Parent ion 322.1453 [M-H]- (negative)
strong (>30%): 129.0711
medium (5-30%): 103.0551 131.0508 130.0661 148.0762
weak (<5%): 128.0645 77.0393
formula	C20H21NO3
fragments	148.0762 C9H10NO-; 131.0508 C9H7O-; 130.0661 C9H8N-; 129.0711 C10H9-; 103.0551 C8H7-
rdbe	11
smiles	CC1(NC(=O)CCc2ccc(C(=O)O)cc2)Cc2ccccc2C1
instrument	Bruker timsTOF Pro 2
collision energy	60 eV
ccs	180.7
